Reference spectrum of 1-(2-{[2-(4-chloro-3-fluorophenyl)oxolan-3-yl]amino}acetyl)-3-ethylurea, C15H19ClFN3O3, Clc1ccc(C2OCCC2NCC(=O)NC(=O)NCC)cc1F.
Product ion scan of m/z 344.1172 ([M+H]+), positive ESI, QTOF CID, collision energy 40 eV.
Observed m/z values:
143.006:999[C7H5ClF+] 156.986:96[C7H3ClFO+] 157.022:73[C8H7ClF+] 169.022:68[C9H7ClF+] 171.001:54[C8H5ClFO+] 171.038:45[C9H9ClF+] 181.022:46[C10H7ClF+] 184.033:220[C9H8ClFN+] 198.048:111[C10H10ClFN+] 199.033:110[C10H9ClFO+] 210.049:60[C11H10ClFN+]
CCS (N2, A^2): 182.9
